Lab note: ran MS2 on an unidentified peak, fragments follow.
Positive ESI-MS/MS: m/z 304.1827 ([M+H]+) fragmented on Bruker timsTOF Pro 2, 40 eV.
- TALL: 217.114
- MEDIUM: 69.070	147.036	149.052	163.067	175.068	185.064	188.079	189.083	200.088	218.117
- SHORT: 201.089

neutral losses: C4H9NO (morpholine) to 217.114
formula: C17H22FN3O
rdbe: 8
smiles: N#Cc1cc(F)ccc1N1CCC(CN2CCOCC2)CC1
